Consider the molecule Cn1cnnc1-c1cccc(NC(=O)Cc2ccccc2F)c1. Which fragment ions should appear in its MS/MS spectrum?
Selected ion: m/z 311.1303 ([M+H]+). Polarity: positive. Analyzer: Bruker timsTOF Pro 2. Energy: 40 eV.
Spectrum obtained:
- Intense [over 30%]: 109.0453	174.0907	175.0983	311.1310
- Moderate [5 to 30%]: 134.0718	147.0796	148.0870	160.0747	173.0826	176.0829	201.0779
- Faint [up to 5%]: 92.0499	93.0580	119.0607	133.0768	146.0723	158.0714
